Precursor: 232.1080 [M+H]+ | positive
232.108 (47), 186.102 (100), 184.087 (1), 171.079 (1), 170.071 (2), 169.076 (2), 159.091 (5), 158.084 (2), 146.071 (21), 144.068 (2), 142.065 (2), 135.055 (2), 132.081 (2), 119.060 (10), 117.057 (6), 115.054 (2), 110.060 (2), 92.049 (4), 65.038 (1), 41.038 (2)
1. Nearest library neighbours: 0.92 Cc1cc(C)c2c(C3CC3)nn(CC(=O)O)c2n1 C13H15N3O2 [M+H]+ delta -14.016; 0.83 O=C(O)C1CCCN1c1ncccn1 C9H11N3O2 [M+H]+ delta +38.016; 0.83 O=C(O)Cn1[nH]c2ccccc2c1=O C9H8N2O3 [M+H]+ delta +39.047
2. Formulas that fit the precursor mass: C12H13N3O2 (-0.2 ppm), C9H17ClF3N (+2.4 ppm), C7H14ClN7 (+3.5 ppm), C7H16F3N3S (-4.2 ppm)
3. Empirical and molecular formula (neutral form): C12H13N3O2
4. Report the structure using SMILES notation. n1(CC(=O)O)nc(C2CC2)c2cc(C)cnc21
5. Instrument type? Orbitrap ID-X
6. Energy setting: stepped or merged NCE 20/30/60
